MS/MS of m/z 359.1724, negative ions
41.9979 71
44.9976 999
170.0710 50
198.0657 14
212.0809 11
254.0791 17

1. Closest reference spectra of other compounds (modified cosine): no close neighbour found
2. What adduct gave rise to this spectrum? [M+HCOO]-
3. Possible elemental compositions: C17H22N4O2 (-0.3 ppm), C13H27FO7 (+0.4 ppm), C8H24FN8O2P (-0.6 ppm), C14H23FN4O3 (-3.9 ppm); 16 CHNOPSFCl formulas within 5 ppm
4. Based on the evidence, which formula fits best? C17H22N4O2
5. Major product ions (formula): 41.9979 CNO-
6. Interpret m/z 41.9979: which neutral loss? C17H23N3O3
7. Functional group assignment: amide, alcohol, aniline nitrogen, benzene ring, pyrimidine
8. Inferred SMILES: CCC(C)C(CO)NC(=O)c1cccc(Nc2ncccn2)c1
9. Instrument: Orbitrap ID-X
10. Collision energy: NCE 60%
